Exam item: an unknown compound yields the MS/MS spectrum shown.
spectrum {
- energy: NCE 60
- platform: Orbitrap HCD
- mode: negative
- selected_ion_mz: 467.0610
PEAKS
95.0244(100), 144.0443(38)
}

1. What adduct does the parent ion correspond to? [M+Cl]-
2. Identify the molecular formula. C21H21ClN2O4S
3. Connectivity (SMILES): O=C(CS(=O)(=O)c1cn(Cc2ccc(Cl)cc2)c2ccccc12)N1CCOCC1
